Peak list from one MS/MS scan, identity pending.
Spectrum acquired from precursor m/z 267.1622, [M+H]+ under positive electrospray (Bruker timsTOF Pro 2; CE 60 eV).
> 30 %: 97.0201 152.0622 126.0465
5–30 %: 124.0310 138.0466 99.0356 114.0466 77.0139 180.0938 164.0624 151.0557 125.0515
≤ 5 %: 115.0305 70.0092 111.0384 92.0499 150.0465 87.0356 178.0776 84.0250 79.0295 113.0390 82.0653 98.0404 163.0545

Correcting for [M+H]+, the parent compound comes out at 267.1622 - 1.0073 = 266.1549 Da.
Mass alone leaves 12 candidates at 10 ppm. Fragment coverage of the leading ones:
C13H19FN4O +2.4 ppm, 98%
C11H24FN2O2P -3.8 ppm, 9%
C12H24ClFN2O -4.5 ppm, 13%
C16H18N4 +6.7 ppm, 66%
C8H22N6O2S +9.1 ppm, 82%
Fragment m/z 99.0356 (C4H4FN2+) is derivable from C13H19FN4O only; C8H22N6O2S lacks the atoms for it.
The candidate C13H19FN4O wins on explained fragment intensity; error +2.4 ppm, RDBE 6.
Candidate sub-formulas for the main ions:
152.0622 C7H7FN3+, loss of C6H13NO
138.0466 C6H5FN3+, loss of C7H15NO
126.0465 C5H5FN3+, loss of C8H15NO
124.0310 C5H3FN3+, loss of C8H17NO
97.0201 C4H2FN2+, loss of C9H18N2O
Fragmentation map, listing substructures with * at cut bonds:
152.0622 *CCCN(*)c1ncc(F)cn1
138.0466 *CCN(*)c1ncc(F)cn1
126.0465 *CN(*)c1ncc(F)cn1
124.0310 *CN(*)c1ncc(F)cn1
Assigned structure Fc1cnc(N2CCCC2CN2CCOCC2)nc1; molecular formula C13H19FN4O.
